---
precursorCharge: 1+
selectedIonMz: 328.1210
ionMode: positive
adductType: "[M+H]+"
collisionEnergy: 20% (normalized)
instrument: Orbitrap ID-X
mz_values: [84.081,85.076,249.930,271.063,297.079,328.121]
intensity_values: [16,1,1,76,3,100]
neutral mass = 327.1138
precursor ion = C18H19ClN3O+
fragments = 271.063 C15H12ClN2O+, 84.081 C5H10N+
formula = C18H18ClN3O
rdbe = 11
class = Benzoxazepines / Dibenzoxazepines
groups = tertiary amine, benzene ring, piperazine, aryl chloride
smiles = CN1CCN(C2=Nc3ccccc3Oc3ccc(Cl)cc32)CC1
name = loxapine
